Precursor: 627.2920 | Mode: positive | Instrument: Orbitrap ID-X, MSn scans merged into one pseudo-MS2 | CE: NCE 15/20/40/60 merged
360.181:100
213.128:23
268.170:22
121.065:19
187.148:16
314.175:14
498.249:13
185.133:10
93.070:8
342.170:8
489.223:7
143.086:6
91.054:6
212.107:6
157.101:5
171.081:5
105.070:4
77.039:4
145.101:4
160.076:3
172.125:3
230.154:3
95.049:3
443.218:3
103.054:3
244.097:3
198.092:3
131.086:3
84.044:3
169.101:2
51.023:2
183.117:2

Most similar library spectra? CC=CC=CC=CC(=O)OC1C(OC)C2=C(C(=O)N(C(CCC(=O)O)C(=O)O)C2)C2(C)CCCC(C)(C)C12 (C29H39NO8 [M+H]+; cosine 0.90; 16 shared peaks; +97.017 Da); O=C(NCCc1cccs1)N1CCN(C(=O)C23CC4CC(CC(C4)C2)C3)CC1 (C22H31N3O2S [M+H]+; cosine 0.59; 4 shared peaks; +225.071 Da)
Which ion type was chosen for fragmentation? [M+H-H2O]+
Identify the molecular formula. C33H44N2O11
Which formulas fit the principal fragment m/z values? 498.249 C28H36NO7+; 360.181 C20H26NO5+; 314.175 C19H24NO3+; 213.128 C15H17O+; 187.148 C14H19+; 185.133 C14H17+; 121.065 C8H9O+; 93.070 C7H9+
What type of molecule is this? Organic acids and derivatives > Carboxylic acids and derivatives > Pentacarboxylic acids and derivatives
Functional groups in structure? carboxylic acid; ester; lactam; secondary amine
Structure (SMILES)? CC=CC=CC=CC(=O)OC1C(NC(CCC(=O)O)C(=O)O)C2=C(C(=O)N(C(CCC(=O)O)C(=O)O)C2)C2(C)CCCC(C)(C)C12
